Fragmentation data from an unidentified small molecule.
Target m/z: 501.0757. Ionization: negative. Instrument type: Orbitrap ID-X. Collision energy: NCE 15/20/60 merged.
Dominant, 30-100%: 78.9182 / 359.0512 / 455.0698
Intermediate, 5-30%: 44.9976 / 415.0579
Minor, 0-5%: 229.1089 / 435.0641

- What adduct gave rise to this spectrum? [M+HCOO]-
- Monoisotopic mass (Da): 456.0773
- Write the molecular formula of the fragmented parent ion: C20H21BrF3N4O3-
- Top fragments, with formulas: 455.0698 C19H19BrF3N4O-; 415.0579 C19H17BrFN4O-; 359.0512 C16H16BrN4O-; 78.9182 Br-
- Calculated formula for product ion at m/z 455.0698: C19H19BrF3N4O-
- List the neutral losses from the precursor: CH2O2 (formic acid from the adduct) to 455.0698
- Which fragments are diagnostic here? 78.9182 = bromide
- MolecularFormula: C19H20BrF3N4O
- From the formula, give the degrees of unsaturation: 10
- functional_groups: amide, aniline nitrogen, benzene ring, piperidine, pyrazole, trifluoromethyl, aryl bromide
- Suggested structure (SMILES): O=C(c1cc2n(n1)C(C(F)(F)F)CC(c1ccc(Br)cc1)N2)N1CCCCC1
